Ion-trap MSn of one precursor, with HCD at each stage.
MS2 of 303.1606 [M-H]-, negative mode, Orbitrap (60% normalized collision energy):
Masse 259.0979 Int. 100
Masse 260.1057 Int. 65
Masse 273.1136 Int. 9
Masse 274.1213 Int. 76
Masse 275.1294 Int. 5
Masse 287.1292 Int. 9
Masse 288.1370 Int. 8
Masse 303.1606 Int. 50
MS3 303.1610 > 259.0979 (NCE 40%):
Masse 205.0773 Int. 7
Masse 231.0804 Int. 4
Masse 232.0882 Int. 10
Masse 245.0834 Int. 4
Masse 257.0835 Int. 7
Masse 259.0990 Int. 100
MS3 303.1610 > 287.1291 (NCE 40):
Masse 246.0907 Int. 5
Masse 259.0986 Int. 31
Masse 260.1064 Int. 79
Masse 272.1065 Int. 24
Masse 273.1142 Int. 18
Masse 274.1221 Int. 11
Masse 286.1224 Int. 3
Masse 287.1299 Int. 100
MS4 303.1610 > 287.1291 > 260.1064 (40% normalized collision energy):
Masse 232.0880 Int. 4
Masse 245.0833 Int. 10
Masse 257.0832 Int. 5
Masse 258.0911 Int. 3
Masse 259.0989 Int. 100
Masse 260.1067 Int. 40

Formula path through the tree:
C19H19N4- -(C3H8)-> C16H11N4-
C19H19N4- -(CH4)-> C18H15N4- -(C2H3)-> C16H12N4-
formula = C19H20N4
smiles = CCCc1nc2c(C)cc(-c3nc4ccccc4n3C)cc2[nH]1
